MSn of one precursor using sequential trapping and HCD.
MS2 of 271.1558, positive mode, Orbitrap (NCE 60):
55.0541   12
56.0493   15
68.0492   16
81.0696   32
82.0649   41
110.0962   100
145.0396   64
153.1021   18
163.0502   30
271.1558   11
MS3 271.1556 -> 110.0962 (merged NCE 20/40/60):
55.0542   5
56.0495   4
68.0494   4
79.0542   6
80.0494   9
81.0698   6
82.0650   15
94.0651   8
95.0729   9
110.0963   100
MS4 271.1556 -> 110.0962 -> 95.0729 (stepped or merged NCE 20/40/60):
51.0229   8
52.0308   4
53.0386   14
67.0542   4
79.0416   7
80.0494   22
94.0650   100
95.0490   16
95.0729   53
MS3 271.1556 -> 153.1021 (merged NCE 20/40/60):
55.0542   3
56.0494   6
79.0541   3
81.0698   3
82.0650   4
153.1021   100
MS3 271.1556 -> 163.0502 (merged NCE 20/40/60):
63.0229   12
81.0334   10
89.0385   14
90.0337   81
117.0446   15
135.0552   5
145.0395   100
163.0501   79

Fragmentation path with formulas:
C15H19N4O+ -(C8H7N3O)-> C7H12N+ -(CH3)-> C6H9N+
C15H19N4O+ -(C7H6N2)-> C8H13N2O+
Adduct: [M+H]+
Formula: C15H18N4O
Name: Facinicline
Smiles: O=C(NC1CN2CCC1CC2)c1n[nH]c2ccccc12
